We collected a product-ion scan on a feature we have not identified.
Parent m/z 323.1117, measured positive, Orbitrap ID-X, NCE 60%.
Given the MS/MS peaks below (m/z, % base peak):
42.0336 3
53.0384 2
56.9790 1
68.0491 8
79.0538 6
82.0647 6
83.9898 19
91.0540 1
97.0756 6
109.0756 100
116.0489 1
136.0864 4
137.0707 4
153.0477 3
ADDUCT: [M+H]+
FORMULA: C12H14F4N4O2
NAME: 3,5-bis(difluoromethyl)-1-[(3,5-dimethyl-1H-pyrazol-1-yl)acetyl]-4,5-dihydro-1H-pyrazol-5-ol
SMILES: c1(C)cc(C)n(CC(=O)N2N=C(C(F)F)CC2(O)C(F)F)n1
